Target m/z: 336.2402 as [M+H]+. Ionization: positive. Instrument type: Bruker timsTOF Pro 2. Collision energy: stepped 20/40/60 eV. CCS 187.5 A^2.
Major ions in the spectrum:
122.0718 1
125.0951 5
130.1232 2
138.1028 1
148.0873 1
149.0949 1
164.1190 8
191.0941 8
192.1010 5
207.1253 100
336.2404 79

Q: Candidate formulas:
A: C17H29N5O2 (+2.4 ppm), C17H37NOS2 (+3.8 ppm), C12H30ClN9 (+4.9 ppm); 11 CHNOPSFCl formulas within 10 ppm
Q: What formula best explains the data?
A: C17H29N5O2
Q: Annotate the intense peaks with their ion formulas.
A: 207.1253 C10H15N4O+, 192.1010 C11H14NO2+, 191.0941 C9H11N4O+, 164.1190 C9H14N3+, 125.0951 C8H13O+
Q: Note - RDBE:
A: 6
Q: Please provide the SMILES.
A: CCC1(C)CN(C(=O)NC2CCc3nc(C(C)C)nn3C2)CCO1
